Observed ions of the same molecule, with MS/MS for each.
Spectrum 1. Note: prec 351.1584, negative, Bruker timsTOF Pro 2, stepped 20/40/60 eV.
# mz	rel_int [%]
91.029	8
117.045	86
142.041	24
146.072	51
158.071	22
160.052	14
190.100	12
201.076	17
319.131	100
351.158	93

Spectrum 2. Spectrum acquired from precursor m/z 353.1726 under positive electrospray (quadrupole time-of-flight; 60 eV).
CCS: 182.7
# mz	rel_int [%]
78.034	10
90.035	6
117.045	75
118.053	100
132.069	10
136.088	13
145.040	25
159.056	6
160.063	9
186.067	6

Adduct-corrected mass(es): 352.1657 from 351.1584 as [M-H]-; 352.1653 from 353.1726 as [M+H]+.
{"formula": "C18H20N6O2", "fragments": "from the [M-H]- precursor, 319.131 C17H15N6O-, 158.071 C9H8N3-, 146.072 C8H8N3-, 142.041 C8H4N3-, 117.045 C7H5N2-", "smiles": "COC1CC(c2nc(C3CC3)n[nH]2)N(C(=O)c2cccc3nccn23)C1"}
